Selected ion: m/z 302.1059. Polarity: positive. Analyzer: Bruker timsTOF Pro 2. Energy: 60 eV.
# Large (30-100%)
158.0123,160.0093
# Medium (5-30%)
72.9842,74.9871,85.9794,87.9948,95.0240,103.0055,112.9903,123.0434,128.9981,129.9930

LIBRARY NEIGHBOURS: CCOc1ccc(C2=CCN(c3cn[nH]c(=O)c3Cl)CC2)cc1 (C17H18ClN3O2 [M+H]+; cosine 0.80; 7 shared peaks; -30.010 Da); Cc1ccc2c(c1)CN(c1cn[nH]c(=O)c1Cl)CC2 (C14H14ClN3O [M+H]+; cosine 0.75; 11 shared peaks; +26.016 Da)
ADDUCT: [M+H]+
NEUTRAL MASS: 301.0982
FORMULA: C16H16ClN3O
PRECURSOR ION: C16H17ClN3O+
SMILES: Cc1ccc(C2=CCN(c3cn[nH]c(=O)c3Cl)CC2)cc1
